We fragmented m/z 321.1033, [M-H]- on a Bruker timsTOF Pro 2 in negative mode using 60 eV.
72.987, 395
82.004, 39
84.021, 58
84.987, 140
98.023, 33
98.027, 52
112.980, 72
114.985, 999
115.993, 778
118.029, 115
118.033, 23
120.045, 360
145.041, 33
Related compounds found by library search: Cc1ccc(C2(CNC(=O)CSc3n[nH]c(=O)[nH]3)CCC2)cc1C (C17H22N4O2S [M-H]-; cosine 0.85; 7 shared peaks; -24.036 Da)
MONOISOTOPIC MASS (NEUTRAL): 322.1100
Which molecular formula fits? C14H18N4O3S
Write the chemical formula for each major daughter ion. 120.045 C7H6NO-, 118.029 C7H4NO-, 115.993 C2H2N3OS-
The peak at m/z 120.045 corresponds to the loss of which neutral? C7H11N3O2S
Sum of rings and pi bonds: 8
List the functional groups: amide, thioether, benzene ring
Deduced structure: C(NC(=O)CSc1n[nH]c(=O)[nH]1)c1ccc(OC(C)C)cc1
Identity: 2-[(5-oxo-4,5-dihydro-1H-1,2,4-triazol-3-yl)sulfanyl]-N-{[4-(propan-2-yloxy)phenyl]methyl}acetamide
